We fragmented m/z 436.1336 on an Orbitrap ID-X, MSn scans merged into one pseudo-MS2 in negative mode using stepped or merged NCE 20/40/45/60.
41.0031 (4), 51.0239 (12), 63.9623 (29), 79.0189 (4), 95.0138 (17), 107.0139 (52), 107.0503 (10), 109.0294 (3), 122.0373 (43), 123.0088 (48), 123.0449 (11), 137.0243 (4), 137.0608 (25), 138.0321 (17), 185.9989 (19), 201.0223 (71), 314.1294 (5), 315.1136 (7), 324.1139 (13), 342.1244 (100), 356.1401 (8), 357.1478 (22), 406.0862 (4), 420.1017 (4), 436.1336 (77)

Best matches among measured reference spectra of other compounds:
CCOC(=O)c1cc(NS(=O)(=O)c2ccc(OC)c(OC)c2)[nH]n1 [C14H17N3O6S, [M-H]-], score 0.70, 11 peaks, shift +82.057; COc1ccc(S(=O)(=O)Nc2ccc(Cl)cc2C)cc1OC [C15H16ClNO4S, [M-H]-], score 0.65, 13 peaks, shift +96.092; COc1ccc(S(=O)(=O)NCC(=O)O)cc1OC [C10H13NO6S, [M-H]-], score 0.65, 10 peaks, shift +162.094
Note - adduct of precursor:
[M-H]-
MONOISOTOPIC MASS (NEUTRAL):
437.1409
Formulas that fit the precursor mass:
C23H23N3O4S (-0.1 ppm), C21H17F2N7O2 (-0.7 ppm), C15H25ClFN7O3S (-0.8 ppm), C19H16F5N7 (+4.9 ppm); 108 CHNOPSFCl formulas within 5 ppm
Top-ranked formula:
C23H23N3O4S
Annotated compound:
3,4-DIMETHOXY-N-(2-METHYL-5-{7-METHYLIMIDAZO[1,2-A]PYRIDIN-2-YL}PHENYL)BENZENE-1-SULFONAMIDE
Translate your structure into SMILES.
COc1ccc(S(=O)(=O)Nc2cc(-c3cn4ccc(C)cc4n3)ccc2C)cc1OC
